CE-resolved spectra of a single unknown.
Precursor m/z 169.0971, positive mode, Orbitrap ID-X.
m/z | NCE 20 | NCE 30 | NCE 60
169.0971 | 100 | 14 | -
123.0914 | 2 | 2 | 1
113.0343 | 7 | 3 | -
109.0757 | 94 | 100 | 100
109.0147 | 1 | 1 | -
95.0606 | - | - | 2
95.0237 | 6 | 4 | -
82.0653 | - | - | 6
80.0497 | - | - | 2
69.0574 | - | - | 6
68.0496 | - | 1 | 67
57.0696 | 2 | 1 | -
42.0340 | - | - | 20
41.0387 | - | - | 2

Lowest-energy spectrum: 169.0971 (C8H13N2O2+) on top. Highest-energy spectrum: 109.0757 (C6H9N2+) on top.
Adduct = [M+H]+
Fragments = 109.0757 C6H9N2+
Formula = C8H12N2O2
Smiles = c1(CCC(=O)O)cn(C)nc1C
Name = 3-(1,3-dimethyl-1H-pyrazol-4-yl)propanoic acid
